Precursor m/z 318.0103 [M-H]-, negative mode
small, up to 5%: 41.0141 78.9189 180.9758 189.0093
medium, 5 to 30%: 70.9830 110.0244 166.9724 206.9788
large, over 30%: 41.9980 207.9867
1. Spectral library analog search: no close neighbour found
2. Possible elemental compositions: C14H10ClN3O2S (-2.0 ppm), C16H11Cl2NO2 (+2.8 ppm), C12H4ClF2N7 (-2.8 ppm), C9H13ClF3N3S2 (-4.9 ppm); 40 CHNOPSFCl formulas within 5 ppm
3. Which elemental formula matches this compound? C14H10ClN3O2S
4. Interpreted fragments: 206.9788 C9H4ClN2S-; 110.0244 C5H4NO2-; 41.9980 CNO-
5. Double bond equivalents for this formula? 11
6. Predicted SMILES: O=C(NNc1nc(-c2ccc(Cl)cc2)cs1)c1ccco1
7. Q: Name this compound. N'-[4-(4-chlorophenyl)-1,3-thiazol-2-yl]-2-furohydrazide
8. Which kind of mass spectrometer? Orbitrap ID-X
9. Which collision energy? 60% (normalized)
